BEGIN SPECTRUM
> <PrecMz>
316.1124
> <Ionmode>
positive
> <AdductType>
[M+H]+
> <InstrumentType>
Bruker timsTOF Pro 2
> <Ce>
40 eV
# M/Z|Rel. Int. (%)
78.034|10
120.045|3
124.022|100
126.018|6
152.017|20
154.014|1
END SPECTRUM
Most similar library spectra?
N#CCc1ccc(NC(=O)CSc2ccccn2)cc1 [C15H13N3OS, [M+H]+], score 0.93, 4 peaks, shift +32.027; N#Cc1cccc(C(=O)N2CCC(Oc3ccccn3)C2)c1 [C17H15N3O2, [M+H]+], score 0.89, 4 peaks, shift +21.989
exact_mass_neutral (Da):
315.1041
Possible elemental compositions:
C16H17N3O2S (+3.1 ppm), C13H15F2N3O4 (+6.5 ppm), C12H21Cl2F2N3 (-9.3 ppm); 48 CHNOPSFCl formulas within 10 ppm
What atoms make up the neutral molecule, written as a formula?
C16H17N3O2S
Can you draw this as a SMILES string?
CN(C)C(=O)c1ccc(NC(=O)CSc2ccccn2)cc1
What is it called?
N,N-dimethyl-4-[2-(pyridin-2-ylsulfanyl)acetamido]benzamide
